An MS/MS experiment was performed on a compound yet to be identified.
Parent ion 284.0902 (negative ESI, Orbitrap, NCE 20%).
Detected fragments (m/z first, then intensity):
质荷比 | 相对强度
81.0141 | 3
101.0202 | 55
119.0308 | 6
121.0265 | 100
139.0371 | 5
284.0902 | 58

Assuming [M-H]-, subtracting the adduct gives 284.0902 + 1.0073 = 285.0975 Da for the neutral.
Of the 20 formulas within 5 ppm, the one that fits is C14H14F3NO2 (-0.7 ppm, RDBE 7).
Observed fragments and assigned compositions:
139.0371 C5H6F3O-, loss of C9H7NO
121.0265 C5H4F3-, loss of C9H9NO2
119.0308 C5H5F2O-, loss of C9H8FNO
101.0202 C5H3F2-, loss of C9H10FNO2
Hit: 3-Benzyl-5-(trifluoromethyl)-3-azabicyclo[3.1.0]hexane-1-carboxylic acid, C14H14F3NO2, O=C(O)C12CN(Cc3ccccc3)CC1(C(F)(F)F)C2
